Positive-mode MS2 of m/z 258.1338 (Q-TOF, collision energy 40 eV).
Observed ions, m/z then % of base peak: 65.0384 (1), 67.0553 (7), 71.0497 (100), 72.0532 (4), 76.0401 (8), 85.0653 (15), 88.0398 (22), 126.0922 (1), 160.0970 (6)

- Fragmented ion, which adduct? [M+H]+
- Elemental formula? C12H19NO5
- Can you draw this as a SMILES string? O=C(O)CN(C(=O)C1CCCO1)C1CCOCC1
- Which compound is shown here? 2-[N-(oxan-4-yl)-1-(oxolan-2-yl)formamido]acetic acid
